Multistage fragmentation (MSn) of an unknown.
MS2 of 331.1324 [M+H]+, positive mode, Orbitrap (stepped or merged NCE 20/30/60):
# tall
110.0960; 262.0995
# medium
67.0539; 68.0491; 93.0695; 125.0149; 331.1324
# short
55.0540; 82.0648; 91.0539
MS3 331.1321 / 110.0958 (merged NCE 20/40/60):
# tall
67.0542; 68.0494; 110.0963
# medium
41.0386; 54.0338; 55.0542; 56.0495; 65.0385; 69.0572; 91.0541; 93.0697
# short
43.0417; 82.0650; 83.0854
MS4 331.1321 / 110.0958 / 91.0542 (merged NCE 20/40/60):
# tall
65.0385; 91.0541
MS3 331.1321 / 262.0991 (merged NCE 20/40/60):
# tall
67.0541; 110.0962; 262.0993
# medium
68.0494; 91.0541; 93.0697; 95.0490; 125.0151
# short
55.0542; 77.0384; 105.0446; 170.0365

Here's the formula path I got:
C17H20ClN4O+, minus C10H8ClN3O gives C7H12N+, minus H5N gives C7H7+
C17H20ClN4O+, minus C2H3N3 gives C15H17ClNO+
1. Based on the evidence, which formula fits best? C17H19ClN4O
2. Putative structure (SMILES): O=C(Cc1ccc(Cl)cc1)N1C2CCC1CC(n1ccnn1)C2
